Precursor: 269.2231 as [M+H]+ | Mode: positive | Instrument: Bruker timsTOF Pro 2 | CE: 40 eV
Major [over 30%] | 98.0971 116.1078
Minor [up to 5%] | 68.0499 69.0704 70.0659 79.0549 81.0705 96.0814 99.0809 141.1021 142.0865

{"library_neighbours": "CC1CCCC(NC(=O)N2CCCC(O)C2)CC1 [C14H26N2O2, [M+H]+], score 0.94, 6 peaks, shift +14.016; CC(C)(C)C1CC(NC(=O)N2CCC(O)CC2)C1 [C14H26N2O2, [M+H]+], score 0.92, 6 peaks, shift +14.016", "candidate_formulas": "C15H28N2O2 (+2.8 ppm), C8H25FN8O (+8.5 ppm)", "formula": "C15H28N2O2", "name": "N-(4,4-dimethylcyclohexyl)-3-(1-hydroxyethyl)pyrrolidine-1-carboxamide", "smiles": "C(C)(O)C1CCN(C(=O)NC2CCC(C)(C)CC2)C1"}
